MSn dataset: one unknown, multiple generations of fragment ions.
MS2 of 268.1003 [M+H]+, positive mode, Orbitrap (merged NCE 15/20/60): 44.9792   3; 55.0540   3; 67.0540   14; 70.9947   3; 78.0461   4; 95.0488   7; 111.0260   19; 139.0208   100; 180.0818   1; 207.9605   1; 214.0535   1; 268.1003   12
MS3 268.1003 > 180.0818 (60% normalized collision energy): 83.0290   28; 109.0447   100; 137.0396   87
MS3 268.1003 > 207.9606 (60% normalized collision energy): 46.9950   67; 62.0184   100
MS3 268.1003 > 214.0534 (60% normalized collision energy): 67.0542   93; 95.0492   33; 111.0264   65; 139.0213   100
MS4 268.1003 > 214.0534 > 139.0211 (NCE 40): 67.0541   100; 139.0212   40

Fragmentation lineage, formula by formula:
C13H18NO3S+ -(C4H6)-> C9H12NO3S+ -(C2H5NO2)-> C7H7OS+
Q: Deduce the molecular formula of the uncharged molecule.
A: C13H17NO3S
Q: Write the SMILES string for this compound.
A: Cc1cc(C(=O)N(CC(=O)O)CC2CC2)c(C)s1
